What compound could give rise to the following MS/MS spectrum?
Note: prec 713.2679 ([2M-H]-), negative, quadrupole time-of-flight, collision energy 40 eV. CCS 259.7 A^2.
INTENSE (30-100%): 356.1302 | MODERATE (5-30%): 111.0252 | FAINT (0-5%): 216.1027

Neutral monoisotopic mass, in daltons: 357.1376. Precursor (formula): C40H39F2N2O8-. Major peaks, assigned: 356.1302 C20H19FNO4-, 111.0252 C6H4FO-. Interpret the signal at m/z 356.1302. C20H19FNO4-. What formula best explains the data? C20H20FNO4. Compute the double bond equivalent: 11. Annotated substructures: carboxylic acid; amide; benzene ring; piperidine; aryl fluoride. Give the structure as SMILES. O=C(O)C1CCCCN1C(=O)c1cccc(COc2cccc(F)c2)c1.
